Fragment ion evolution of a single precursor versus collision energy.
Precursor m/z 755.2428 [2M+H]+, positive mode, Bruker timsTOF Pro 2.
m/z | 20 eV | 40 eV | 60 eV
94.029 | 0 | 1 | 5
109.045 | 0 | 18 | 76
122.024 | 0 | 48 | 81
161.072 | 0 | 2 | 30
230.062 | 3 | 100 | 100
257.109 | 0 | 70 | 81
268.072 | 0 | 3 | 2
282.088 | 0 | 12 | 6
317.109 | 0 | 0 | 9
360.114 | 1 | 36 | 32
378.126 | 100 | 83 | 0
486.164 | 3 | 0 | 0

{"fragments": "360.114 C21H15FN3O2+, 230.062 C13H9FNO2+", "formula": "C21H16FN3O3", "smiles": "O=C1NCc2ccc(NC(=O)c3cccnc3OCc3ccccc3F)cc21"}
